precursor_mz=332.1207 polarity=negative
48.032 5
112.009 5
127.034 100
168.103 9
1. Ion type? [M+Cl]-
2. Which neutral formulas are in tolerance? C14H23N3O2S (+0.7 ppm), C22H19N (-1.5 ppm), C10H23N3O7 (-7.7 ppm), C14H20FN3O3 (+8.2 ppm), C16H21F2NO2 (-9.2 ppm); 22 CHNOPSFCl formulas within 10 ppm
3. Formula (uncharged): C14H23N3O2S
4. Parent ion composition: C14H23ClN3O2S-
5. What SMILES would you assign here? Cc1sc(NC(=O)NCC2(CCO)CCCC2)nc1C
6. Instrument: Bruker timsTOF Pro 2
7. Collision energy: 40 eV
8. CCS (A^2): 185.0
